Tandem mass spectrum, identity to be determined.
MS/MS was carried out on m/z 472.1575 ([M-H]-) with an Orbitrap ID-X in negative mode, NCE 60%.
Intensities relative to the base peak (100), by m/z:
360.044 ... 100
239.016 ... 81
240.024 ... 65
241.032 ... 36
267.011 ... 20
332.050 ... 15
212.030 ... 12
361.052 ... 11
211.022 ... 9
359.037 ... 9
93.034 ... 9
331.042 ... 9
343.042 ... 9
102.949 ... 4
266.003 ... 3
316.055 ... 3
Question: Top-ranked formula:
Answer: C28H27NO4S
Question: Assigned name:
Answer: raloxifene
Question: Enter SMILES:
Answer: O=C(c1ccc(OCCN2CCCCC2)cc1)c1c(-c2ccc(O)cc2)sc2cc(O)ccc12
